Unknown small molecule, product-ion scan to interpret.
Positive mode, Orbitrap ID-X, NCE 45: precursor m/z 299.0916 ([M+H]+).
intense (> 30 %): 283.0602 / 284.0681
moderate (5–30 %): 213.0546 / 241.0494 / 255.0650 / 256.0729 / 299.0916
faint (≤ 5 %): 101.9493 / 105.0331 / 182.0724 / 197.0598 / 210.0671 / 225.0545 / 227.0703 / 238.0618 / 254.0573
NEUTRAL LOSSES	CH3 (a methyl radical) to 284.0681
FORMULA	C17H14O5
NP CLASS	Shikimates and Phenylpropanoids; Flavonoids
SMILES	COc1cc(O)c2c(=O)c(OC)c(-c3ccccc3)oc2c1
NAME	5-Hydroxy-3,7-dimethoxyflavone
REPORTED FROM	Kaempferia parviflora, Heliotropium stenophyllum, Heliotropium pycnophyllum, Heliotropium megalanthum, among others
